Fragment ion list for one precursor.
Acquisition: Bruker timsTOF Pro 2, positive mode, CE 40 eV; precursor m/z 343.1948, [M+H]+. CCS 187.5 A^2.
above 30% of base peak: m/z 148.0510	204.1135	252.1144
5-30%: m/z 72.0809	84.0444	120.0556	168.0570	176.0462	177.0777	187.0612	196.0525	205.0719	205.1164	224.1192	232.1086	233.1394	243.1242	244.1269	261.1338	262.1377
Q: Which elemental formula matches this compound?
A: C16H24F2N4O2
Q: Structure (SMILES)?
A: CC(C)Cn1cc(NC(=O)C2CC(=O)N(C(C)C)C2)c(C(F)F)n1
